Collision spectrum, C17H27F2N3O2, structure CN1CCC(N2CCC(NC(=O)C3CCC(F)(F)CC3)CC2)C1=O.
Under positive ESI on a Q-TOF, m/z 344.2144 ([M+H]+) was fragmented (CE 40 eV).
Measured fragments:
99.0610 0.09
99.0923 0.21
110.0972 0.30
127.0871 1.00
181.1344 0.67
230.1360 0.20
273.1785 0.87
344.2156 0.16
Ion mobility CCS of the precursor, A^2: 183.8
